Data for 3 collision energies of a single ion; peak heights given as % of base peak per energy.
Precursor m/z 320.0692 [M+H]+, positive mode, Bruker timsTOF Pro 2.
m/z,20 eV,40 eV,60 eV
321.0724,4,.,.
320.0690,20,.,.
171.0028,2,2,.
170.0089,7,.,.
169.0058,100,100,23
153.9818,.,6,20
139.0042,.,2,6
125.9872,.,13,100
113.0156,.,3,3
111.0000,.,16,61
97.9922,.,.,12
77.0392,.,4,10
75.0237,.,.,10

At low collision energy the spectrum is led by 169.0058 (C8H6ClO2+); at high energy, 125.9872 (C6H3ClO+) takes over.
Assigned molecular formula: C16H14ClNO4
What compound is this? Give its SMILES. COC(=O)c1ccc(NC(=O)c2cc(Cl)ccc2OC)cc1
